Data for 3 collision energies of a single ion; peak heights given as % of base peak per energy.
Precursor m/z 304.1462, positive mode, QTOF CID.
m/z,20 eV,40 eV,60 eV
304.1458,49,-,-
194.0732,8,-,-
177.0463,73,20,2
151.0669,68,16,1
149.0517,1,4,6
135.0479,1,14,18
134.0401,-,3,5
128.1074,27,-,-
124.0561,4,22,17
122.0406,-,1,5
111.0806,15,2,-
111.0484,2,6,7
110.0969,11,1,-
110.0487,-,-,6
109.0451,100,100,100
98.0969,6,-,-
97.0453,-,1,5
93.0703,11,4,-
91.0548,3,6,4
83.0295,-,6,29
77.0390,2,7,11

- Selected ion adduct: [M+H]+
- Top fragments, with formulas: 177.0463 C9H6FN2O+, 151.0669 C8H8FN2+, 128.1074 C7H14NO+, 111.0806 C7H11O+, 110.0969 C7H12N+, 109.0451 C7H6F+, 93.0703 C7H9+, 77.0390 C6H5+
- Determine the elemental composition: C16H18FN3O2
- Identify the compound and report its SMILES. Fc1ccc(Cc2noc(NC3CCOC3C3CC3)n2)cc1
